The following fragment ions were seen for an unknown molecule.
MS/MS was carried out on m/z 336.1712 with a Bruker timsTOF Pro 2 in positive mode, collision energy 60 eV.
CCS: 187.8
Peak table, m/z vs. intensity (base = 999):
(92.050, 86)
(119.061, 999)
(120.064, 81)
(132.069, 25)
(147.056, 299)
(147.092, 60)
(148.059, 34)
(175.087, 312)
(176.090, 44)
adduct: [M+H]+
formula: C20H21N3O2
smiles: CCn1c(=O)n(CC(=O)Nc2ccc3c(c2)CCC3)c2ccccc21
